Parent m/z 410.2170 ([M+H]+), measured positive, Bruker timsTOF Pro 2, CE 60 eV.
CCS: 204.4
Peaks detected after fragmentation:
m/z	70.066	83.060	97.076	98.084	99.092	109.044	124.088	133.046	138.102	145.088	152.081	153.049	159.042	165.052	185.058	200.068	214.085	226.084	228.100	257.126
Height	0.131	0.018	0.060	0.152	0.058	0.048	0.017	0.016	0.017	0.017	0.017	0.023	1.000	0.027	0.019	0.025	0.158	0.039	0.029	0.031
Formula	C20H26F3N5O
Smiles	Cc1nn(C)c(C)c1NC(=O)CN1CCN(Cc2ccc(C(F)(F)F)cc2)CC1
